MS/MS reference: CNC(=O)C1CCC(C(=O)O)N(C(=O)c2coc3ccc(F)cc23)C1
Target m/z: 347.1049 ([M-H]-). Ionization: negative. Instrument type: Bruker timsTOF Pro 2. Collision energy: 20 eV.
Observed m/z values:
m/z          abundance    ion
--------------------------------------
347.105      100          C17H16FN2O5-
319.110      33           C16H16FN2O4-
303.115      65           C16H16FN2O3-
246.094      42           C14H13FNO2-
178.031      3            C9H5FNO2-
167.083      4            C8H11N2O2-
135.025      5            C8H4FO-
112.076      2            C6H10NO-
CCS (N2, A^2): 179.2
